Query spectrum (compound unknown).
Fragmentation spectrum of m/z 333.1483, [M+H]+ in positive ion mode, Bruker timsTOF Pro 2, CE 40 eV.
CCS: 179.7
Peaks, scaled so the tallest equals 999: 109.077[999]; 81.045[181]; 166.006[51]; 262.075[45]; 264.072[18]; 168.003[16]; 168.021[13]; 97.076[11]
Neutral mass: 332.1404
Write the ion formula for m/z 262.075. C13H13ClN3O+
Which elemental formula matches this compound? C17H21ClN4O
Structural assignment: CCn1ccnc1CNc1ccc(Cl)cc1C(=O)N1CCCC1
